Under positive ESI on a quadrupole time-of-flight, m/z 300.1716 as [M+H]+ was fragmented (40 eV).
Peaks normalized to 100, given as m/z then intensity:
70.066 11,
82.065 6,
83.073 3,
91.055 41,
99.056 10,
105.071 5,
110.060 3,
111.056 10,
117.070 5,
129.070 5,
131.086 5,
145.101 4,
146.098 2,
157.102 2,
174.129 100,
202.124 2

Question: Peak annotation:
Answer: 174.129 C12H16N+; 131.086 C10H11+; 111.056 C5H7N2O+; 105.071 C8H9+; 99.056 C4H7N2O+; 91.055 C7H7+; 82.065 C5H8N+; 70.066 C4H8N+
Question: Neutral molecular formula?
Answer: C17H21N3O2
Question: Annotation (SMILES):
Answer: Cc1cc(NC(=O)CN2CCCC2Cc2ccccc2)no1
